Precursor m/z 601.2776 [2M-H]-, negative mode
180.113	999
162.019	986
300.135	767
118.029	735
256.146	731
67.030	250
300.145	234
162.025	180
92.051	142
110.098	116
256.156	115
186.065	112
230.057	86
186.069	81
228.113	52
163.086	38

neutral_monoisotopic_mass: 301.1426
From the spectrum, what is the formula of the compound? C16H19N3O3
Can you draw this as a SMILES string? C(=O)(O)c1cccc(NC(=O)c2ccnn2C(CC)CC)c1
MS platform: Bruker timsTOF Pro 2
Collision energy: 60 eV
Collision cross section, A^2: 251.8
